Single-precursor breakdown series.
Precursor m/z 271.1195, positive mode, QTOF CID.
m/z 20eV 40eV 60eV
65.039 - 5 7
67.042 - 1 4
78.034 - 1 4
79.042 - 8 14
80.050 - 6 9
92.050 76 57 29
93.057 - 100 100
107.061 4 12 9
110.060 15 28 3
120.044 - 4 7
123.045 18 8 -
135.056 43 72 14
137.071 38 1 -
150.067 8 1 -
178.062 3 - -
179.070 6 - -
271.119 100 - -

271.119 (C14H15N4O2+) dominates at low energy and 93.057 (C6H7N+) at high energy.
1. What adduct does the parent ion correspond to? [M+H]+
2. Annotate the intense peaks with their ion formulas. 137.071 C7H9N2O+, 135.056 C7H7N2O+, 107.061 C6H7N2+, 93.057 C6H7N+, 92.050 C6H6N+, 79.042 C5H5N+
3. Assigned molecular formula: C14H14N4O2
4. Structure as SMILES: Cc1cc(-c2nnc(NCc3cccnc3)o2)c(C)o1
